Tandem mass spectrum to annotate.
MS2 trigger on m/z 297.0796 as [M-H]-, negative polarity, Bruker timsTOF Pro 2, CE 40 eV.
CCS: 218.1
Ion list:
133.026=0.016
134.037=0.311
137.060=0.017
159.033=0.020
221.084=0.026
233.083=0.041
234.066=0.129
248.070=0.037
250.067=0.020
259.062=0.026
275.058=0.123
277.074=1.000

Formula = C15H11FN4O2
Name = 7-(7-fluoro-2,3-dihydro-1H-indole-1-carbonyl)-3H-imidazo[4,5-b]pyridin-2-ol
Smiles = O=C(c1ccnc2[nH]c(O)nc12)N1CCc2cccc(F)c21
